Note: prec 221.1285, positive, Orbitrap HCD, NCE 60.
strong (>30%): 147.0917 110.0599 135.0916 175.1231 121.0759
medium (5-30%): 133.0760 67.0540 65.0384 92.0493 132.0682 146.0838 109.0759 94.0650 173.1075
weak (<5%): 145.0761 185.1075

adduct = [M+H]+
formula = C12H16N2O2
smiles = n1cc(C)ccc1N1CCCC(C(=O)O)C1
name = 1-(5-METHYLPYRIDIN-2-YL)PIPERIDINE-3-CARBOXYLIC ACID
